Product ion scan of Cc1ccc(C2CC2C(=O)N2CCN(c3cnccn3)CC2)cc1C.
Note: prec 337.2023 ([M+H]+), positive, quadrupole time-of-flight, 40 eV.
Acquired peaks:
Peak m/z	abundance	Ion
105.0709	0.061	C8H9+
117.0707	0.035	C9H9+
122.0721	0.140	C6H8N3+
129.0708	0.054	C10H9+
130.0785	0.109	C10H10+
145.1020	0.493	C11H13+
153.0710	0.029	C12H9+
155.0865	0.330	C12H11+
157.0658	0.048	C11H9O+
158.0733	1.000
165.1143	0.152	C8H13N4+
173.0970	0.257	C12H13O+
CCS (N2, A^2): 181.0
